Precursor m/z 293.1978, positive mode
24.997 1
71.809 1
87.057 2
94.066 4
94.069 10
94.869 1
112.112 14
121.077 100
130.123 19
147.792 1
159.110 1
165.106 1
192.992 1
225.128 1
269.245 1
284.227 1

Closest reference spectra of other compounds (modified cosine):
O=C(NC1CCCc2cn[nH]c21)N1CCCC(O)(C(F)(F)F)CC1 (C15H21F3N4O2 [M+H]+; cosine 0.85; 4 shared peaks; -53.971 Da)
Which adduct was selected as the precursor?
[M+H]+
Determine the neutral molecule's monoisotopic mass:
292.1899
Formula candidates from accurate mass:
C8H24N10S (-0.3 ppm), C15H24N4O2 (+2.0 ppm), C8H21FN10O (+7.3 ppm); 10 CHNOPSFCl formulas within 10 ppm
Formula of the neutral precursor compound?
C15H24N4O2
Major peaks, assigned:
130.123 C7H16NO+; 121.077 C7H9N2+; 112.112 C7H14N+
Functional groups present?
alcohol, urea, pyrazole
Translate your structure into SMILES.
CN(CC1CCCC1O)C(=O)NC1CCCc2cn[nH]c21
Which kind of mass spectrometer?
Bruker timsTOF Pro 2
CE:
40 eV
Collision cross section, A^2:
168.1
